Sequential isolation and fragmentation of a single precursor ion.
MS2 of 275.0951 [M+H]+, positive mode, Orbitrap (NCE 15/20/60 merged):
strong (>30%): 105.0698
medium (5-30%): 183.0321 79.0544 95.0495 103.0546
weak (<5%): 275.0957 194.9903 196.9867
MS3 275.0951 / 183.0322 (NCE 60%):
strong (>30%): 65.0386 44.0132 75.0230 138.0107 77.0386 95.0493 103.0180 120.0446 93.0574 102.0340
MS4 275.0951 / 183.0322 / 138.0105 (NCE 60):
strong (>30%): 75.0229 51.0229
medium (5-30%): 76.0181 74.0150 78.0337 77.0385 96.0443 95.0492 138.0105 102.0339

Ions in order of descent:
C15H16ClN2O+, minus C7H8 gives C8H8ClN2O+, minus CH3NO gives C7H5ClN+
Molecular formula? C15H15ClN2O. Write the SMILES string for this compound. Cc1ccccc1CNc1cc(C(N)=O)ccc1Cl.
